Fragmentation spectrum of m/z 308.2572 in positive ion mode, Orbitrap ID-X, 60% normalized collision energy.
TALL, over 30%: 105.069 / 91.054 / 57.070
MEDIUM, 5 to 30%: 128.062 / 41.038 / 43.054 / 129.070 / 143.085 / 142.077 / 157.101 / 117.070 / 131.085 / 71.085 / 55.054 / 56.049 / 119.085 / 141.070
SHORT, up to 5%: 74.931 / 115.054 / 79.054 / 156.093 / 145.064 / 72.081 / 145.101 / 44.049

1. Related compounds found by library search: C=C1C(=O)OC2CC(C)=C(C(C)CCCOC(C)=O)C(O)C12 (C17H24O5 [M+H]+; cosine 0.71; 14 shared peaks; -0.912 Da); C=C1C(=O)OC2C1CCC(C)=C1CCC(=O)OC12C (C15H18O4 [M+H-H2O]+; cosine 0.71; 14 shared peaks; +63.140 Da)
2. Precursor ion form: [M+H]+
3. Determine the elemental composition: C19H33NO2
4. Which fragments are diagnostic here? 91.054 = benzyl/tropylium, 57.070 = butyl cation
5. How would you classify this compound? Amines
6. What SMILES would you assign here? CCCCCCCCc1ccc(CCC(N)(CO)CO)cc1
7. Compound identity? Fingolimod
